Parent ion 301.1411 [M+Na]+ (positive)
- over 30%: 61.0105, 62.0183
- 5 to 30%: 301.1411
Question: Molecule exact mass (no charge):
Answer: 278.1518
Question: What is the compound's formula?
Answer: C16H22O4
Question: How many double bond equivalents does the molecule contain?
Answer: 6
Question: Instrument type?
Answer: Orbitrap ID-X
Question: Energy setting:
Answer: NCE 30
